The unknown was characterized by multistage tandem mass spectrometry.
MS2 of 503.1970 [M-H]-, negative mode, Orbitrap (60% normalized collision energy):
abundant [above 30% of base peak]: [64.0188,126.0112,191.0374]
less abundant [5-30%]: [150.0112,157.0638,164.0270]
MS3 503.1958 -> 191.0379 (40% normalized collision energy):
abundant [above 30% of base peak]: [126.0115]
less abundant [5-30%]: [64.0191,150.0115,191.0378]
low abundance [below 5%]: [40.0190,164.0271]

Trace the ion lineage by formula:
C27H28ClN6O2- -(C17H20N4O2)-> C10H8ClN2-
{"formula": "C27H29ClN6O2", "class": "Benzene and substituted derivatives / Anilides", "smiles": "C(#N)c1cc(NC(=O)c2cnn(-c3ccc(Cl)cc3)c2C)ccc1N1CCC(N2CCOCC2)CC1"}
